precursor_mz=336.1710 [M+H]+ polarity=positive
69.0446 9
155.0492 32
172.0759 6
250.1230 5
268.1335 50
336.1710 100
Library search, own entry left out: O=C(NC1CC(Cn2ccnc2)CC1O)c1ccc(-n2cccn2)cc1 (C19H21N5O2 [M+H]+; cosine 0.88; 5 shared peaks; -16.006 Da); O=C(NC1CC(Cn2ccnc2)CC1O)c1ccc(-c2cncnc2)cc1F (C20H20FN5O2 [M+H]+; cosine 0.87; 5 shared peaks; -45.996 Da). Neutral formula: C20H21N3O2. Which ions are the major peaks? 268.1335 C17H18NO2+, 250.1230 C17H16NO+, 172.0759 C11H10NO+, 155.0492 C11H7O+, 69.0446 C3H5N2+. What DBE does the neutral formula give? 12. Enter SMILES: C1C(Cn2ccnc2)CC(NC(=O)c2ccc3ccccc3c2)C1O. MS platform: Orbitrap ID-X. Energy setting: NCE 20%.
